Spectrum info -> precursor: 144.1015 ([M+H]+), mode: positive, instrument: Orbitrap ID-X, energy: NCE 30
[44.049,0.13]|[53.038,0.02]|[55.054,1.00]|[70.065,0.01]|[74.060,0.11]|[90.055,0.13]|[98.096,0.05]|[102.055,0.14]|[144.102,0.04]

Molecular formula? C7H13NO2
Product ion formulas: 102.055 C4H8NO2+; 90.055 C3H8NO2+; 74.060 C3H8NO+; 55.054 C4H7+; 44.049 C2H6N+
Suggested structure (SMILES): CN(CC(=O)O)C1CCC1
